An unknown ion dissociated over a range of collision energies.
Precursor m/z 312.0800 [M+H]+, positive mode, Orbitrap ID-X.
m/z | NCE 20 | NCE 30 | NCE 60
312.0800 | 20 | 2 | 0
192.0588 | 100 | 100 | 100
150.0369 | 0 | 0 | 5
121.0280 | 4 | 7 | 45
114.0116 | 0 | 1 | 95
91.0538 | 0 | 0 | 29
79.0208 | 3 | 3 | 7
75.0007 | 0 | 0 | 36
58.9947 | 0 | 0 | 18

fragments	192.0588 C9H10N3S+; 121.0280 C7H5O2+; 114.0116 C3H4N3S+; 91.0538 C7H7+
formula	C16H13N3O2S
smiles	O=C(Nc1nnc(Cc2ccccc2)s1)c1ccccc1O
name	N-(5-benzyl-1,3,4-thiadiazol-2-yl)-2-hydroxybenzamide
